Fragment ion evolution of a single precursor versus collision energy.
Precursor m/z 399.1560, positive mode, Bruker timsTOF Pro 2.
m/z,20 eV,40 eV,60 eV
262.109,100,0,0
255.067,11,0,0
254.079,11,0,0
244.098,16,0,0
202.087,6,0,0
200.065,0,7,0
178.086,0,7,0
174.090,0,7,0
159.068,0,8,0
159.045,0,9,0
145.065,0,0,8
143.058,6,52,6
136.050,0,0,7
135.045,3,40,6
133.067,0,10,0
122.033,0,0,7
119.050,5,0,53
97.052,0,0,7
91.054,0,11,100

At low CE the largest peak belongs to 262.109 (C14H16NO4+); by high CE, 91.054 (C7H7+) is largest.
How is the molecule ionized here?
[M+H]+
Peak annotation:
262.109 C14H16NO4+, 244.098 C14H14NO3+, 135.045 C8H7O2+, 119.050 C8H7O+, 91.054 C7H7+
Chemical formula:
C21H22N2O6
Write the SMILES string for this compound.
NC(=O)c1ccccc1OCc1cccc(C(=O)N2CCOC(CC(=O)O)C2)c1
